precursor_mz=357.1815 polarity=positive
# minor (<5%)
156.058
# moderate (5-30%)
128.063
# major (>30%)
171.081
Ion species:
[M+H]+
Formulas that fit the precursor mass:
C17H25FN2O5 (-1.5 ppm), C20H24N2O4 (+1.7 ppm), C15H22F2N6O2 (-8.4 ppm), C8H21F5N8O2 (+9.7 ppm); 61 CHNOPSFCl formulas within 10 ppm
Formula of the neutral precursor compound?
C20H24N2O4
Determine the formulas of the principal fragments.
171.081 C12H11O+; 156.058 C11H8O+; 128.063 C10H8+
Which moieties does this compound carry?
amide, alcohol, methoxy, benzene ring, piperidine
2D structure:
COc1ccc2cc(CNC(=O)C3(O)CCCN(C(C)=O)C3)ccc2c1
What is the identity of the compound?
1-acetyl-3-hydroxy-N-[(6-methoxynaphthalen-2-yl)methyl]piperidine-3-carboxamide
Which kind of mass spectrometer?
Bruker timsTOF Pro 2
CE:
20/40/60 eV combined
Collision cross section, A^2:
190.6
